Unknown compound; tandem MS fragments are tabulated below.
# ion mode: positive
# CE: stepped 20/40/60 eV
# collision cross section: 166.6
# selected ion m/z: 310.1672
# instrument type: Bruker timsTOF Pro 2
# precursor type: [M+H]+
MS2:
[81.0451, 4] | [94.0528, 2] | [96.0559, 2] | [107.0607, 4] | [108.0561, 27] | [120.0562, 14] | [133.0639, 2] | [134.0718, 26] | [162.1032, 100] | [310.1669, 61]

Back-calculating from [M+H]+, 310.1672 - 1.0073 yields a neutral mass of 309.1599 Da.
10 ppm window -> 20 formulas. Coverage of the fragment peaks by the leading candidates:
C14H20FN5O2 -0.6 ppm, 100%
C15H24N3O2P -2.2 ppm, 100%
C16H24ClN3O -2.8 ppm, 100%
C17H19N5O +3.1 ppm, 100%
C14H23N5OS -7.8 ppm, 100%
Tie-break: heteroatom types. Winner C17H19N5O (+3.1 ppm, RDBE 11); runner-up C14H20FN5O2 needs more element kinds.
Sub-formulas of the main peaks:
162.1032 C9H12N3+, loss of C8H8N2O
134.0718 C7H8N3+, loss of C10H12N2O
120.0562 C6H6N3+, loss of C11H14N2O
108.0561 C5H6N3+, loss of C12H14N2O
81.0451 C4H5N2+, loss of C13H15N3O
Substructure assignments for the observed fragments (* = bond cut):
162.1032 *C1CCCN(c2cccnn2)C1
81.0451 *c1cccnn1
The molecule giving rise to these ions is CN(c1nc2ccccc2o1)C1CCCN(c2cccnn2)C1 (C17H19N5O).
